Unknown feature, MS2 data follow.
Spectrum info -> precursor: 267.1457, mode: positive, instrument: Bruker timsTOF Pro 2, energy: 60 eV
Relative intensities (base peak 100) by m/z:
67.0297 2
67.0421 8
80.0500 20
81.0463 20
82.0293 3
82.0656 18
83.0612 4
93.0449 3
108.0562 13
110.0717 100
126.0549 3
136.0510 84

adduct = [M+H]+
formula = C12H18N4O3
name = (2S,4S)-2-(hydroxymethyl)-4-methoxy-N-(3-methylpyridazin-4-yl)pyrrolidine-1-carboxamide
smiles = COC1CC(CO)N(C(=O)Nc2ccnnc2C)C1
